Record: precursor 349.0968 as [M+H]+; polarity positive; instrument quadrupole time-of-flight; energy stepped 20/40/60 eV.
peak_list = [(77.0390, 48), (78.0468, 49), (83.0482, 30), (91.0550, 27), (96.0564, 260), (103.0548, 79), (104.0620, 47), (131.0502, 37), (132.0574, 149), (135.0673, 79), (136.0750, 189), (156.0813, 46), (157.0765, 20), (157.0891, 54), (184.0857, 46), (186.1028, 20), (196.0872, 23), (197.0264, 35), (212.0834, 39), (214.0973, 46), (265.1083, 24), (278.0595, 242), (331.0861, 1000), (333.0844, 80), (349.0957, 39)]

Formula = C15H16N4O4S
Name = 5-{[1-(2-cyanoethyl)-1H-pyrazol-3-yl]sulfamoyl}-2-ethylbenzoic acid
Smiles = O=S(=O)(Nc1ccn(CCC#N)n1)c1ccc(CC)c(C(=O)O)c1
